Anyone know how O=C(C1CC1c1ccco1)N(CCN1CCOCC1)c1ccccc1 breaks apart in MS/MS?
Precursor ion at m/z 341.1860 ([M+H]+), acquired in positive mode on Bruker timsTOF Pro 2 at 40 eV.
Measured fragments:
77.0389: 9 = C6H5+
79.0546: 21 = C6H7+
107.0497: 33 = C7H7O+
114.0915: 4 = C6H12NO+
118.0655: 2 = C8H8N+
120.0811: 19 = C8H10N+
135.0445: 13 = C8H7O2+
146.0604: 3 = C9H8NO+
148.0766: 5 = C9H10NO+
172.0763: 59 = C11H10NO+
186.0918: 3 = C12H12NO+
210.0917: 2 = C14H12NO+
224.1080: 4 = C15H14NO+
226.1230: 11 = C15H16NO+
254.1186: 100 = C16H16NO2+
CCS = 182.7
